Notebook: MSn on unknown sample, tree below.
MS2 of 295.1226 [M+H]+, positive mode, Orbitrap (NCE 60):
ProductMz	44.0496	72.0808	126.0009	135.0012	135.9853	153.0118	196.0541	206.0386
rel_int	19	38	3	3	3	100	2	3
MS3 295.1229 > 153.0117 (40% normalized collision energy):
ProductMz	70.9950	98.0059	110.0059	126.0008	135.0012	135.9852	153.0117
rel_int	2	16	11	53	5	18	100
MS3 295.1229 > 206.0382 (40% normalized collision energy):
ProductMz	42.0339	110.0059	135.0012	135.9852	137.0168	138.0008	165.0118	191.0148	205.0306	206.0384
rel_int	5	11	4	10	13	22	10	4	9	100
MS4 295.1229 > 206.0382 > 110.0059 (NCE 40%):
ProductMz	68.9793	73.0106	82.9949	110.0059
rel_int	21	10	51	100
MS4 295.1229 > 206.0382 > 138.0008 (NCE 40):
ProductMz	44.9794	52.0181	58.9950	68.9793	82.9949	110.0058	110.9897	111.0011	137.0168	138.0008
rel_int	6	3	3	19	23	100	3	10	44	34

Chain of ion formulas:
C13H19N4O2S+ -(C7H14N2O)-> C6H5N2OS+
C13H19N4O2S+ -(C4H11NO)-> C9H8N3OS+
FORMULA	C13H18N4O2S
SMILES	CCCC(N)C(=O)N(C)Cc1nc(=O)c2sccc2[nH]1
